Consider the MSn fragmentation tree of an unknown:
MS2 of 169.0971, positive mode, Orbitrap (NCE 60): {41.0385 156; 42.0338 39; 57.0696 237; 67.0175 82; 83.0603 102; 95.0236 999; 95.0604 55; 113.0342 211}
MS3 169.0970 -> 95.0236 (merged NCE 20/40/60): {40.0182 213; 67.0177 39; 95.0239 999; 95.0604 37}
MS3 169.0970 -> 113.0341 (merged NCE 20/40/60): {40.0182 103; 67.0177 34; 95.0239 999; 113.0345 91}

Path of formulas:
C8H13N2O2+ -(C4H10O)-> C4H3N2O+
C8H13N2O2+ -(C4H8)-> C4H5N2O2+
Which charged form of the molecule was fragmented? [M+H]+. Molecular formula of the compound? C8H12N2O2. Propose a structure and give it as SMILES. n1(CC(C)C)ccc(C(=O)O)n1. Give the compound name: 1-ISOBUTYL-1H-PYRAZOLE-3-CARBOXYLIC ACID.
